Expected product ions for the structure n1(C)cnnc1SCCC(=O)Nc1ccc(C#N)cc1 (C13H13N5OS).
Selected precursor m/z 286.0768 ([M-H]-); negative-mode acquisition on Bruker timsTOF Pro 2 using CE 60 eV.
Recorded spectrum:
       质荷比       相对强度
   114.013         74
    98.989         10
    82.041        100
    72.987          3
    66.010          4
